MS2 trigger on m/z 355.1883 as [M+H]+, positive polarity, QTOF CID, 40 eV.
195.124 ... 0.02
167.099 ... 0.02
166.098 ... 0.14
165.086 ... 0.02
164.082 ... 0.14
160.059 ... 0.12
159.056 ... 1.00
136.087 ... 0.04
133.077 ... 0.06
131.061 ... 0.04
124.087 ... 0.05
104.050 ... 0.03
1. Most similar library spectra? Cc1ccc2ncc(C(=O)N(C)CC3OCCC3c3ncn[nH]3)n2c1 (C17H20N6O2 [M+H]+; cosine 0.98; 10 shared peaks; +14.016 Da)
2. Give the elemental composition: C18H22N6O2
3. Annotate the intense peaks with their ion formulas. 166.098 C8H12N3O+; 164.082 C8H10N3O+; 159.056 C9H7N2O+
4. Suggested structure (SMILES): n1cc(C(=O)N(C)CC2OCCC2c2nc(C)n[nH]2)n2cc(C)ccc12
